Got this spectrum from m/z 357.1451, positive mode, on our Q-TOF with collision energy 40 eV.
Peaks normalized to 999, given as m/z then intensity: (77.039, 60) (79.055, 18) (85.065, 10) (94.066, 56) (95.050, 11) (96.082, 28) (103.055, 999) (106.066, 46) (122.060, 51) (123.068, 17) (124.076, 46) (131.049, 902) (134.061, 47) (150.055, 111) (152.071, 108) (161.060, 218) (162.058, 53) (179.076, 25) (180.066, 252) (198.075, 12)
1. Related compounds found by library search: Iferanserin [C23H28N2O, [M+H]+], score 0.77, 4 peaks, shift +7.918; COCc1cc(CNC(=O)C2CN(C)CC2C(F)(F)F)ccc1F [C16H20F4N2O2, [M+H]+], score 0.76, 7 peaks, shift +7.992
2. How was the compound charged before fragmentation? [M+H]+
3. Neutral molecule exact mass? 356.1372
4. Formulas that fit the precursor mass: C19H20N2O5 (+1.7 ppm), C17H25FN2OS2 (-4.0 ppm), C22H22F2S (-9.0 ppm); 82 CHNOPSFCl formulas within 10 ppm
5. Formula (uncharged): C19H20N2O5
6. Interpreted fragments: 180.066 C9H10NO3+, 161.060 C10H9O2+, 150.055 C8H8NO2+, 131.049 C9H7O+, 103.055 C8H7+
7. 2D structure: O=C(NC1(c2ccc3c(c2)OCO3)CC1)c1coc(C2CCOCC2)n1
